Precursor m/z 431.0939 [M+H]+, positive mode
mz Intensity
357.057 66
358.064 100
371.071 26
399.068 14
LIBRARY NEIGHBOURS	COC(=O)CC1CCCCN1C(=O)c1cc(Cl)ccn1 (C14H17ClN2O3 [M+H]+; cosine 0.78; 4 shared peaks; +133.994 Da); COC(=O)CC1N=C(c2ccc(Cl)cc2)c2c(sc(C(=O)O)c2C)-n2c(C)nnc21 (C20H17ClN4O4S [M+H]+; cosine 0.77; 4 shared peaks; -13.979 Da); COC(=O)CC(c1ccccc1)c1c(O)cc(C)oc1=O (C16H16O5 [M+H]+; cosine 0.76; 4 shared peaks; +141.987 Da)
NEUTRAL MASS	430.0866
CANDIDATE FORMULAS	C20H19ClN4O3S (0.0 ppm), C16H9F3N10O2 (+1.0 ppm), C10H19F5N6O3S2 (-3.3 ppm), C16H17F6N2O3P (-3.4 ppm); 161 CHNOPSFCl formulas within 5 ppm
FORMULA	C20H19ClN4O3S
FRAGMENTS	399.068 C19H16ClN4O2S+, 357.057 C17H14ClN4OS+
SMILES	COC(=O)CC1N=C(c2ccc(Cl)cc2)c2c(sc(CO)c2C)-n2c(C)nnc21
INSTRUMENT	Orbitrap ID-X
COLLISION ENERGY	NCE 45%
